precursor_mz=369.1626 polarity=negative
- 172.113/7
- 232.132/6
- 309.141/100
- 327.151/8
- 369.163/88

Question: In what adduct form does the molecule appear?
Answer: [M-H]-
Question: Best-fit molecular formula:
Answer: C21H23FN2O3
Question: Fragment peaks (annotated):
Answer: 327.151 C19H20FN2O2-, 309.141 C19H18FN2O-, 172.113 C12H14N-
Question: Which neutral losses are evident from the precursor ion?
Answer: C2H2O (ketene) to 327.151, C2H4O2 (acetic acid) to 309.141
Question: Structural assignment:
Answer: c1cc(F)ccc1NC(=O)C(c1ccccc1)N1CCC(OC(C)=O)CC1
Question: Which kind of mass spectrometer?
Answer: Bruker timsTOF Pro 2
Question: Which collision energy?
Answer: 20 eV
Question: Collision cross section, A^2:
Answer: 197.3
